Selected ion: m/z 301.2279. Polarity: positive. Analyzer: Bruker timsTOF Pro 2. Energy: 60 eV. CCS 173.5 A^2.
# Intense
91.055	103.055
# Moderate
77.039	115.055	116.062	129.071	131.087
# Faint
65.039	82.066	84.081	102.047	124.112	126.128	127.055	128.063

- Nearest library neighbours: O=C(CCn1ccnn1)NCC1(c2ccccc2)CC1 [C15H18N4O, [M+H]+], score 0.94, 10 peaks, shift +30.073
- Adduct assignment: [M+H]+
- Neutral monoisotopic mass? 300.2202
- Possible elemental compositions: C19H28N2O (+1.5 ppm), C16H29FN2O2 (-2.3 ppm), C12H25FN8 (+6.7 ppm); 8 CHNOPSFCl formulas within 10 ppm
- Formula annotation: C19H28N2O
- MS2 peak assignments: 131.087 C10H11+; 116.062 C9H8+; 103.055 C8H7+; 91.055 C7H7+; 77.039 C6H5+
- List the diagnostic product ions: 77.039 = phenyl
- What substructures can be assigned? amide; tertiary amine; benzene ring; pyrrolidine
- Compound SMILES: CCCN1CCC(CNC(=O)C2(c3ccccc3)CCC2)C1
